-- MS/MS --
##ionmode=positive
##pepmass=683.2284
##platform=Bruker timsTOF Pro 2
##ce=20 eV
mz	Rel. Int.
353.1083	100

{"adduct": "[2M+Na]+", "neutral_mass": "330.1191", "formula": "C15H17F3N2O3"}
